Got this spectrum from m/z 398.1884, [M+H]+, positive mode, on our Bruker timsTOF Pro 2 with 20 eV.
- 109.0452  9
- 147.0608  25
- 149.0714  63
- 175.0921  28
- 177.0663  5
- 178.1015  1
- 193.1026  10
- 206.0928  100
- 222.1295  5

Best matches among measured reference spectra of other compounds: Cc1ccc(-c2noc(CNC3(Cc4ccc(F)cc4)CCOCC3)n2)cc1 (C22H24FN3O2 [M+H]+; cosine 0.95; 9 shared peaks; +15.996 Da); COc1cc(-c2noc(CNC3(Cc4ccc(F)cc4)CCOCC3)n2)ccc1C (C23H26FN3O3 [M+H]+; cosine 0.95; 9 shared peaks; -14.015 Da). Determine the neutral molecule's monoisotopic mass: 397.1802. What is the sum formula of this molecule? C22H24FN3O3. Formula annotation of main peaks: 206.0928 C10H12N3O2+, 193.1026 C12H14FO+, 175.0921 C12H12F+, 149.0714 C8H9N2O+, 147.0608 C10H8F+. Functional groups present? methoxy, secondary amine, benzene ring, aryl fluoride. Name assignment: 4-[(4-fluorophenyl)methyl]-N-{[3-(4-methoxyphenyl)-1,2,4-oxadiazol-5-yl]methyl}oxan-4-amine. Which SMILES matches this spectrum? COc1ccc(-c2noc(CNC3(Cc4ccc(F)cc4)CCOCC3)n2)cc1.
